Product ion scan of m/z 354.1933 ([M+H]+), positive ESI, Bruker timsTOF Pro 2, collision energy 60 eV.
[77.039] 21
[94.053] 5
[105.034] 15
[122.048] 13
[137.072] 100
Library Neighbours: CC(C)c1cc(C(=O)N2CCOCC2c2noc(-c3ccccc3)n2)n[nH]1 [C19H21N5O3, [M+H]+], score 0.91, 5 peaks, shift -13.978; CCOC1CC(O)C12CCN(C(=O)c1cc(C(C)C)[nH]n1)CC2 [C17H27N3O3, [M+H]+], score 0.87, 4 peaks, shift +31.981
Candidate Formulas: C19H23N5O2 (+2.4 ppm), C18H28ClN3O2 (-2.8 ppm), C19H31NOS2 (+3.7 ppm), C13H28ClN5O4 (+8.6 ppm); 33 CHNOPSFCl formulas within 10 ppm
Formula: C19H23N5O2
Fragments: 105.034 C7H5O+, 94.053 C5H6N2+, 77.039 C6H5+
Smiles: CCC(C)(NC(=O)c1ccccc1)c1noc(-c2cc(C(C)C)[nH]n2)n1
Name: N-(2-{5-[5-(propan-2-yl)-1H-pyrazol-3-yl]-1,2,4-oxadiazol-3-yl}butan-2-yl)benzamide
